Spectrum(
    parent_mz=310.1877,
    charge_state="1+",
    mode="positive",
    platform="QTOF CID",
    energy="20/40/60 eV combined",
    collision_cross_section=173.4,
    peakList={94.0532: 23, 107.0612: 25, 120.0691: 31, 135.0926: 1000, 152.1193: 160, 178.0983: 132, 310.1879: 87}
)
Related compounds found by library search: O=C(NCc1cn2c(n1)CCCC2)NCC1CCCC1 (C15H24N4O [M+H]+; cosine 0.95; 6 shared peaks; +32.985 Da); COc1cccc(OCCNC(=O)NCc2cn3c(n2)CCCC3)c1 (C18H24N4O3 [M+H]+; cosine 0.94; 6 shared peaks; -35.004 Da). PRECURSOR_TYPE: [M+H]+. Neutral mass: 309.1801. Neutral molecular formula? C14H23N5O3. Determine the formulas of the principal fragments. 178.0983 C9H12N3O+, 152.1193 C8H14N3+, 135.0926 C8H11N2+, 120.0691 C7H8N2+. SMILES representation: CCOC(=O)NCCNC(=O)NCc1cn2c(n1)CCCC2.
